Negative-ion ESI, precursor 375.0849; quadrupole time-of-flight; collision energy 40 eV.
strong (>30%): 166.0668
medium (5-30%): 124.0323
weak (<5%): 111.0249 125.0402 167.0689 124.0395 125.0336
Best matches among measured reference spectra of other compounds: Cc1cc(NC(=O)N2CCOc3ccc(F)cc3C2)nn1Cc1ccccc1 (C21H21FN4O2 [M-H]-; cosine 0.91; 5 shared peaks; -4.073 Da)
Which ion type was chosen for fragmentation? [M+Cl]-
Candidate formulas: C10H18F6N4S (-0.4 ppm), C15H15F3N4O2 (+2.3 ppm), C13H14F6N4 (+9.5 ppm); 76 CHNOPSFCl formulas within 10 ppm
Which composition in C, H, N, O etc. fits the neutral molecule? C15H15F3N4O2
Exercise: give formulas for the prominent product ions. 166.0668 C9H9FNO-, 111.0249 C6H4FO-
Propose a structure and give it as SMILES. Cn1ncc(NC(=O)N2CCOc3cccc(F)c3C2)c1C(F)F
